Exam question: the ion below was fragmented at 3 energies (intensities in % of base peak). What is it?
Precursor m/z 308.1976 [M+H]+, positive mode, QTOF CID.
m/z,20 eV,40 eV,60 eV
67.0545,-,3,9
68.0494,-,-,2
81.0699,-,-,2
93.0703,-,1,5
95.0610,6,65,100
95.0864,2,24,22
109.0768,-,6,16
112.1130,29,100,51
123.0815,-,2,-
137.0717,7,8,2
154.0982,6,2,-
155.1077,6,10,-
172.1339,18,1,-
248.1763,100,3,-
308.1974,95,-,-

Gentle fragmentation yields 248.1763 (C14H22N3O+) as the main ion, while stronger fragmentation makes 95.0610 (C5H7N2+) the main ion.
Fragments: 248.1763 C14H22N3O+, 172.1339 C9H18NO2+, 112.1130 C7H14N+, 109.0768 C6H9N2+, 95.0864 C7H11+, 95.0610 C5H7N2+
Formula: C16H25N3O3
Smiles: O=C(OC)C1(NC(=O)CCc2ccnn2C)CCCCCC1
Name: methyl 1-[3-(1-methyl-1H-pyrazol-5-yl)propanamido]cycloheptane-1-carboxylate
